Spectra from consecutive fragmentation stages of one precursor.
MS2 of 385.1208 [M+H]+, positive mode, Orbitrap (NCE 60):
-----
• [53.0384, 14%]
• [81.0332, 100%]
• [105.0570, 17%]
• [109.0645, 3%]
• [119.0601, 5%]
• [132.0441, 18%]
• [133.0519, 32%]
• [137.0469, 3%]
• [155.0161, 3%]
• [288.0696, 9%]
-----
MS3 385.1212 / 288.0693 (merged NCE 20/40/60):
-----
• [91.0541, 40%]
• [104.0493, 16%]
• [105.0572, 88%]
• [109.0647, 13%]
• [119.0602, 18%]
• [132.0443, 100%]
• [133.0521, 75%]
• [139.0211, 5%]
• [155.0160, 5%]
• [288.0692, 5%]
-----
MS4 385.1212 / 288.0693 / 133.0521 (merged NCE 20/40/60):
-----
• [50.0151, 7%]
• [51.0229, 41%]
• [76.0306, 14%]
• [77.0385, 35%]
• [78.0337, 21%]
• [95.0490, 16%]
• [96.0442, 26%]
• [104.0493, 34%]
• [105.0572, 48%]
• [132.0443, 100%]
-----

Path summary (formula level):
C20H21N2O4S+, minus C5H7NO gives C15H14NO3S+, minus C7H7O2S gives C8H7NO+
MolecularFormula: C20H20N2O4S
Structure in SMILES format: c1coc(CNC(=O)c2ccc(N(C)S(=O)(=O)c3ccc(C)cc3)cc2)c1
